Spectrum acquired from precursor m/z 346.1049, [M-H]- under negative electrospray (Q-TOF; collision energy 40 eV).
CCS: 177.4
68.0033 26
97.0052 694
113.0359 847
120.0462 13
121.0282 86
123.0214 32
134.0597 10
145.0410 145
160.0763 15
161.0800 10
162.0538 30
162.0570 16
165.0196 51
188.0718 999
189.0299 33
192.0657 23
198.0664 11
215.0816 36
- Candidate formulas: C22H15F2NO (0.0 ppm), C16H17N3O6 (+1.3 ppm), C12H21F4N3S2 (+2.5 ppm), C13H22Cl2F3N3 (-6.1 ppm), C10H21ClF2N5O2P (+9.3 ppm); 79 CHNOPSFCl formulas within 10 ppm
- Which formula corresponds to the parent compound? C16H17N3O6
- How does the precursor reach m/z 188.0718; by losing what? C5H6N2O4
- Structural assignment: COCc1nc(C2COCCN2C(=O)c2cccc(C(=O)O)c2)no1
